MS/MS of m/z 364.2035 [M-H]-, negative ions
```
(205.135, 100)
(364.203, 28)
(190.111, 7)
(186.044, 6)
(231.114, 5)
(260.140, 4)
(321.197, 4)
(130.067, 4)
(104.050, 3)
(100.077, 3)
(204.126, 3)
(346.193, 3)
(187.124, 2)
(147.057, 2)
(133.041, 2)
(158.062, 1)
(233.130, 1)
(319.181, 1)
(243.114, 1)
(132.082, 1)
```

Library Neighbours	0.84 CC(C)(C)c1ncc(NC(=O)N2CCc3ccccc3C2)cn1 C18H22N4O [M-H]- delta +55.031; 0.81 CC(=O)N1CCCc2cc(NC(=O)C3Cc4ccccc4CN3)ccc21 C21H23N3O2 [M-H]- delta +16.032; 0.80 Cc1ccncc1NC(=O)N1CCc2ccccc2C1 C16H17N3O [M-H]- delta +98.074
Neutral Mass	365.2103
Candidate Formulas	C22H27N3O2 (+1.2 ppm), C16H29F2N3O4 (-5.0 ppm), C19H31N3O2S (-8.0 ppm), C14H28FN5O5 (+9.1 ppm), C12H31N9S2 (-9.9 ppm); 35 CHNOPSFCl formulas within 10 ppm
Formula	C22H27N3O2
Groups	amide; secondary amine; benzene ring
Name	N-[3-(2,2-dimethylpropanamido)-4-methylphenyl]-1,2,3,4-tetrahydroisoquinoline-3-carboxamide
Smiles	Cc1ccc(NC(=O)C2Cc3ccccc3CN2)cc1NC(=O)C(C)(C)C
Instrument	Bruker timsTOF Pro 2
Collision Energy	40 eV
Ccs	209.2
